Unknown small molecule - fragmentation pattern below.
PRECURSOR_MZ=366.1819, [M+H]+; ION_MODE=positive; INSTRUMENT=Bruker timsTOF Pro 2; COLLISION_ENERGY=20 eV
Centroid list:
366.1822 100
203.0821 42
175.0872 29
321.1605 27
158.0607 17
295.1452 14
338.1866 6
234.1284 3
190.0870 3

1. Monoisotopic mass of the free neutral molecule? 365.1739
2. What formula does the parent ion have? C21H24N3O3+
3. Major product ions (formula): 321.1605 C20H21N2O2+, 295.1452 C18H19N2O2+, 203.0821 C11H11N2O2+, 175.0872 C10H11N2O+, 158.0607 C10H8NO+
4. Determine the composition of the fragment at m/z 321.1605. C20H21N2O2+
5. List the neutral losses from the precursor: CH3NO (formamide (or NH3 + CO)) to 321.1605
6. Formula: C21H23N3O3
7. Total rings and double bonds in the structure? 12
8. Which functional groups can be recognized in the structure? amide, lactam, primary amine, benzene ring, morpholine
9. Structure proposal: NC1CCc2cc(C(=O)N3CCOC(c4ccccc4)C3)ccc2NC1=O
